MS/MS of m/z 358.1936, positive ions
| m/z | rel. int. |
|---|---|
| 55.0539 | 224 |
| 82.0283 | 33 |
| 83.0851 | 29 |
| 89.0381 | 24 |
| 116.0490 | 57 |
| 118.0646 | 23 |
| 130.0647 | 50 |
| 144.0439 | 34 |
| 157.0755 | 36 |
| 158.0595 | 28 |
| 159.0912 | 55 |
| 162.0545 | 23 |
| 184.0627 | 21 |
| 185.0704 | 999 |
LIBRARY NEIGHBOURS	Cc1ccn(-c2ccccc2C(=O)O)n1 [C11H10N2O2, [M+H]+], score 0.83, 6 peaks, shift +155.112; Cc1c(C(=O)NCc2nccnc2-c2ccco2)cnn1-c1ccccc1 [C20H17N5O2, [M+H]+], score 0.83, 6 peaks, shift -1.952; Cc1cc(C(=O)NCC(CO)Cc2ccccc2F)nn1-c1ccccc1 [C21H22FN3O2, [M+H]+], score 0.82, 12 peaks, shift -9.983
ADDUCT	[M+H]+
NEUTRAL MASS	357.1875
FORMULA	C20H27N3OS
SMILES	Cc1cc(C(=O)NCCCSC2CCCCC2)n(-c2ccccc2)n1
NAME	N-[3-(CYCLOHEXYLSULFANYL)PROPYL]-3-METHYL-1-PHENYL-1H-PYRAZOLE-5-CARBOXAMIDE
INSTRUMENT	Orbitrap ID-X
COLLISION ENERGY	60% (normalized)
